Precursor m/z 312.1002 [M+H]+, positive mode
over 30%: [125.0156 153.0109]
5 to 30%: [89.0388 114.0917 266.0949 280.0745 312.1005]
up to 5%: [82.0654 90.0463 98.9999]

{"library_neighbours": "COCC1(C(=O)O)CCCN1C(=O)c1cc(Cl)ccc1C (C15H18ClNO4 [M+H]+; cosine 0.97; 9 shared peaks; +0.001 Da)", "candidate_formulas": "C15H18ClNO4 (+1.6 ppm), C19H12F3N (+2.4 ppm), C9H13N9O2S (+5.2 ppm), C9H18F4NO4P (+6.3 ppm), C10H15F6NO3 (-8.6 ppm); 50 CHNOPSFCl formulas within 10 ppm", "formula": "C15H18ClNO4", "neutral_losses": "CH4O (methanol) to 280.0745; CH2O2 (formic acid (or H2O + CO)) to 266.0949", "diagnostic_ions": "125.0156 = chlorobenzyl", "smiles": "COCC1(C(=O)O)CCCN1C(=O)c1cccc(Cl)c1C", "name": "1-(3-chloro-2-methylbenzoyl)-2-(methoxymethyl)pyrrolidine-2-carboxylic acid", "instrument": "Bruker timsTOF Pro 2", "collision_energy": "20/40/60 eV combined", "ccs": "165.8"}
